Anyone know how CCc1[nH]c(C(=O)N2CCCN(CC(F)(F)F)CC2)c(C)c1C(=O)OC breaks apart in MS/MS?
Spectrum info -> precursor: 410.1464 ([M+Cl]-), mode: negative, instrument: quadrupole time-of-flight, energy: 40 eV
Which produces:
374.170 100
354.161 41
235.110 39
141.045 18
304.164 13
235.116 12
375.178 11
348.156 11
209.091 9
354.157 8
166.087 8
334.161 8
235.107 8
CCS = 194.7
